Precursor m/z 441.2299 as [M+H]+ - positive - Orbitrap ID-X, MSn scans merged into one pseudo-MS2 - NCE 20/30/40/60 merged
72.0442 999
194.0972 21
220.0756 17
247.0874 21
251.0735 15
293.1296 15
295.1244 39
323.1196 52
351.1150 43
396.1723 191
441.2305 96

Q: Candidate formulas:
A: C18H34ClF5N2O2 (-0.6 ppm), C21H36ClF3N2S (-3.1 ppm), C27H28N4O2 (+3.2 ppm), C17H26F2N10O2 (+4.1 ppm), C18H31F3N4O5 (-4.6 ppm); 59 CHNOPSFCl formulas within 5 ppm
Q: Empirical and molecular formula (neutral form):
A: C27H28N4O2
Q: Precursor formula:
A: C27H29N4O2+
Q: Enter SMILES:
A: CN(C)Cc1cccc(N=C(c2ccccc2)c2c(O)[nH]c3cc(C(=O)N(C)C)ccc23)c1
